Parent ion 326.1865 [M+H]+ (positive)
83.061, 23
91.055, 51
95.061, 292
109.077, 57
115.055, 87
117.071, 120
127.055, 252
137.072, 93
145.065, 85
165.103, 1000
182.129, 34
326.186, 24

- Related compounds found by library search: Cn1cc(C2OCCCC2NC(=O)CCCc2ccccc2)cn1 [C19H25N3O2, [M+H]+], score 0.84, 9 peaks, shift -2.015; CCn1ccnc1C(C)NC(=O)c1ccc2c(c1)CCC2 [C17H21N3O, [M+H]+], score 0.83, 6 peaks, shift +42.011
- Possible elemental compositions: C19H23N3O2 (+0.6 ppm), C13H29Cl2N5 (-2.4 ppm), C18H28ClNO2 (-5.0 ppm), C12H28N3O5P (+7.9 ppm), C14H29FNO4P (-8.0 ppm); 28 CHNOPSFCl formulas within 10 ppm
- Which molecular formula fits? C19H23N3O2
- Interpret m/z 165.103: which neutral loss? C10H11NO
- Canonical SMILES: Cn1cc(C2OCCCC2NC(=O)C2CC2c2ccccc2)cn1
- Title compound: N-[(2R,3S)-2-(1-methyl-1H-pyrazol-4-yl)oxan-3-yl]-2-phenylcyclopropane-1-carboxamide
- MS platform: Bruker timsTOF Pro 2
- Which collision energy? 20/40/60 eV combined
- CCS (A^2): 185.0
